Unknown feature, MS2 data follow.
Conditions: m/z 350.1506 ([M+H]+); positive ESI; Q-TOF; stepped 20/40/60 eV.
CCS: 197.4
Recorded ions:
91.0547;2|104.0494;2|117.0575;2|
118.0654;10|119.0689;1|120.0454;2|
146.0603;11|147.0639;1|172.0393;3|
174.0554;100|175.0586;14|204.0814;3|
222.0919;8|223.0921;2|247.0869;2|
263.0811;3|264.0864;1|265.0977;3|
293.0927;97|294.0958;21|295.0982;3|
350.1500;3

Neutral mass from [M+H]+: 350.1506 - 1.0073 = 349.1433 Da.
For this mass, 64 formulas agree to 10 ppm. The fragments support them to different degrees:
C14H25Cl2N5O -0.8 ppm, 70%
C11H21FN7O3P +1.6 ppm, 84%
C20H19N3O3 +2.0 ppm, 84%
C10H17F2N9O3 +3.1 ppm, 52%
C14H20N7O2P +4.9 ppm, 52%
Tie-break: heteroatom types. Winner C20H19N3O3 (+2.0 ppm, RDBE 13); runner-up C11H21FN7O3P needs more element kinds.
Formulas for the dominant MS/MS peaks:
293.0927 C17H13N2O3+, loss of C3H7N
222.0919 C15H12NO+, loss of C5H8N2O2
174.0554 C10H8NO2+, loss of C10H12N2O
146.0603 C9H8NO+, loss of C11H12N2O2
118.0654 C8H8N+, loss of C12H12N2O3
These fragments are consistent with N-[3-(cyclopropylcarbamoyl)phenyl]-2-oxo-1,2,3,4-tetrahydroquinoline-6-carboxamide, C20H19N3O3 (O=C1CCc2cc(C(=O)Nc3cccc(C(=O)NC4CC4)c3)ccc2N1).
